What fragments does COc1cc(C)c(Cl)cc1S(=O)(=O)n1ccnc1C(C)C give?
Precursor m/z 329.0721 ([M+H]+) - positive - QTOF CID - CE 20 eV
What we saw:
91.054 6% <C7H7+>
119.049 3% <C8H7O+>
125.016 5% <C7H6Cl+>
127.031 10% <C7H8Cl+>
155.026 12% <C8H8ClO+>
171.021 13%
173.038 8% <C6H9N2O2S+>
218.988 100% <C8H8ClO3S+>
329.072 79% <C14H18ClN2O3S+>
CCS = 168.4
